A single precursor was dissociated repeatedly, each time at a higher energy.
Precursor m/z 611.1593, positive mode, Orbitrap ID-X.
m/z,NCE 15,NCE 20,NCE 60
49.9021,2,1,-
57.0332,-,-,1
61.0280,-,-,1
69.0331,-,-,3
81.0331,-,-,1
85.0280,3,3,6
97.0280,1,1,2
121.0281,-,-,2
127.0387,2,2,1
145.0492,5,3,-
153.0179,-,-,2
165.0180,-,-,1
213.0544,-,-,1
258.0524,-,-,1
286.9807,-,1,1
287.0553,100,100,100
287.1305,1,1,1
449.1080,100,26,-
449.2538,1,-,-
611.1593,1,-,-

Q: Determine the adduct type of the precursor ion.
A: [M+H]+
Q: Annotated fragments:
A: 449.1080 C21H21O11+, 287.0553 C15H11O6+
Q: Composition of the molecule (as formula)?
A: C27H30O16
Q: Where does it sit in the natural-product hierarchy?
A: Shikimates and Phenylpropanoids; Flavonoids
Q: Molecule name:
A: Kaempferol 3,7-diglucoside
Q: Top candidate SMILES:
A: O=c1c(OC2OC(CO)C(O)C(O)C2O)c(-c2ccc(O)cc2)oc2cc(OC3OC(CO)C(O)C(O)C3O)cc(O)c12
Q: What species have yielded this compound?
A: Vicia faba, Trigonella foenum-graecum, Wisteria floribunda and 11 more
